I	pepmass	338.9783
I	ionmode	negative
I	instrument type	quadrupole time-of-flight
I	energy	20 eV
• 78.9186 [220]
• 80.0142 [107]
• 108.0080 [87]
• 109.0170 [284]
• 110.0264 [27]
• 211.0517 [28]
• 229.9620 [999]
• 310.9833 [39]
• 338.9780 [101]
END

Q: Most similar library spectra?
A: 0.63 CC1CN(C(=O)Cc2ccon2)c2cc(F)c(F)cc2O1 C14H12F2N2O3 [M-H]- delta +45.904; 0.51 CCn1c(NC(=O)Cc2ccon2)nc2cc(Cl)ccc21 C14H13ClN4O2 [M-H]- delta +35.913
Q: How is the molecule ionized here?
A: [M-H]-
Q: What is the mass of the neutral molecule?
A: 339.9859
Q: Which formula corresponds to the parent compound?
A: C13H10BrFN2O3
Q: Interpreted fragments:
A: 310.9833 C12H9BrFN2O2-; 229.9620 C8H6BrFNO-; 109.0170 C5H3NO2-; 108.0080 C5H2NO2-; 80.0142 C4H2NO-; 78.9186 Br-
Q: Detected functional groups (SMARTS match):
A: amide; benzene ring; aryl fluoride; aryl bromide
Q: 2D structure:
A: O=C(Cc1ccon1)N1CCOc2cc(F)c(Br)cc21
